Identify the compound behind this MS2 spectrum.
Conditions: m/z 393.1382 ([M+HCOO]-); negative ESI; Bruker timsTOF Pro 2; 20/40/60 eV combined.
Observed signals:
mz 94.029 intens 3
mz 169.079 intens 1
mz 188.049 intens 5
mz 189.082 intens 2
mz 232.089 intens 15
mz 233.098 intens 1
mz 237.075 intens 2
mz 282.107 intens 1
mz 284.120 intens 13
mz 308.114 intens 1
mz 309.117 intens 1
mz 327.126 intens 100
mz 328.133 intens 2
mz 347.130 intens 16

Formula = C17H18F2N4O2
Smiles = Cc1cc(C)n(-c2ccc(C(=O)N3CC(F)CC3C(N)=O)cc2F)n1
Name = (2S,4R)-1-[4-(3,5-dimethyl-1H-pyrazol-1-yl)-3-fluorobenzoyl]-4-fluoropyrrolidine-2-carboxamide
